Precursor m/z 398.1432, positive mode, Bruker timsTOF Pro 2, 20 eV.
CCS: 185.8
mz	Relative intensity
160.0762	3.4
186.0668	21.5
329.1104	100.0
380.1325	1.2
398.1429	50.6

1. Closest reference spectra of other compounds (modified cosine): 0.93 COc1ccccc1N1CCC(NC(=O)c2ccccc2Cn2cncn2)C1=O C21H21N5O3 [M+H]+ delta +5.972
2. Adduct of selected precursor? [M+H]+
3. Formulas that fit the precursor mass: C11H26ClF2N5O4S (-0.7 ppm), C20H17F2N5O2 (+2.2 ppm), C16H23ClF3N3O3 (-5.2 ppm), C18H25ClN3O3P (+9.4 ppm); 131 CHNOPSFCl formulas within 10 ppm
4. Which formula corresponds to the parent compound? C20H17F2N5O2
5. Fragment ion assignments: 329.1104 C18H15F2N2O2+; 160.0762 C10H10NO+
6. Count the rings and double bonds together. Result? 14
7. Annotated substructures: amide, lactam, benzene ring, aryl fluoride
8. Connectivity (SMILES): O=C(NC1CCN(c2c(F)cccc2F)C1=O)c1ccccc1Cn1cncn1
